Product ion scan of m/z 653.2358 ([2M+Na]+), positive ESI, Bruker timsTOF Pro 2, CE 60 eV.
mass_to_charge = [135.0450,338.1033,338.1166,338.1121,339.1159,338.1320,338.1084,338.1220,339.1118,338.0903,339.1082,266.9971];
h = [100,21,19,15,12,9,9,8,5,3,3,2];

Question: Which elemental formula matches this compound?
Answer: C16H17N3O4
Question: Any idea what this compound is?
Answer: 3-{3-[(1,3-dioxaindan-5-yl)methyl]-1,2,4-oxadiazol-5-yl}-3-methylpiperidin-2-one
Question: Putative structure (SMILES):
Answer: CC1(c2nc(Cc3ccc4c(c3)OCO4)no2)CCCNC1=O
